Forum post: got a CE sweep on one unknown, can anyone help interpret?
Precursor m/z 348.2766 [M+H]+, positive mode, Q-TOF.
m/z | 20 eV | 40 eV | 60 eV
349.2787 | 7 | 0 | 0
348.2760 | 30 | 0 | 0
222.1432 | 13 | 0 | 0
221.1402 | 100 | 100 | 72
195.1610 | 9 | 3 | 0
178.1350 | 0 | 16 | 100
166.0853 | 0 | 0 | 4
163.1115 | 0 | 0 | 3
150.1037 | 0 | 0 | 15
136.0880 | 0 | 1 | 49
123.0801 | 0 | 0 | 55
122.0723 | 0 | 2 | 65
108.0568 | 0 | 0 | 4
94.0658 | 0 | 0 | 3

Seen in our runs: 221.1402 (C11H17N4O+) tops the low-energy scan, 178.1350 (C10H16N3+) tops the high-energy scan.
{"fragments": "221.1402 C11H17N4O+, 178.1350 C10H16N3+, 150.1037 C8H12N3+, 136.0880 C7H10N3+, 123.0801 C8H11O+, 122.0723 C6H8N3+", "formula": "C19H33N5O", "smiles": "CC1CCC(NC(=O)NCCCc2nnc3n2CCCCC3)C(C)C1", "name": "1-(2,4-dimethylcyclohexyl)-3-(3-{5H,6H,7H,8H,9H-[1,2,4]triazolo[4,3-a]azepin-3-yl}propyl)urea"}
